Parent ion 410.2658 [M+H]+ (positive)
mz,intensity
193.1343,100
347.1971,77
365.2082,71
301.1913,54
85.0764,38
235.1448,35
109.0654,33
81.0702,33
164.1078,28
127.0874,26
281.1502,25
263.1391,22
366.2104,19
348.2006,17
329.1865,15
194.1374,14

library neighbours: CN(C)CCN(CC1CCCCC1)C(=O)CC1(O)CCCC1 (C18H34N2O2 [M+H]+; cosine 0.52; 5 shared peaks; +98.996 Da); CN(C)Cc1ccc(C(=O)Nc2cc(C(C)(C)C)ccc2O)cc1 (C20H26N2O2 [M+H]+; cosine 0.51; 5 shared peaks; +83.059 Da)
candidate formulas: C21H35N3O5 (+2.1 ppm), C15H36N7O4P (+4.6 ppm), C20H38F2NO3P (+6.8 ppm), C24H37F2NS (-7.2 ppm), C26H35NO3 (-7.7 ppm); 42 CHNOPSFCl formulas within 10 ppm
formula: C21H35N3O5
smiles: CN(C)C(=O)C1CN(C(=O)CC2(O)CCCC2)CCN1C(=O)CC1(O)CCCC1
name: 1,4-bis[2-(1-hydroxycyclopentyl)acetyl]-N,N-dimethylpiperazine-2-carboxamide
instrument: Bruker timsTOF Pro 2
collision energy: stepped 20/40/60 eV
ccs: 200.3
